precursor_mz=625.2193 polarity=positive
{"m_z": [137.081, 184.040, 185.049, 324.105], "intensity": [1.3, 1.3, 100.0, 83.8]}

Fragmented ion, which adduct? [2M+Na]+. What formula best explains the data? C14H20FNO3S. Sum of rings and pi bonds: 5. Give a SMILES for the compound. COc1ccc(F)cc1CS(=O)CC(=O)NCC(C)C. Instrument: Bruker timsTOF Pro 2. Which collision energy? 40 eV. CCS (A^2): 244.6.
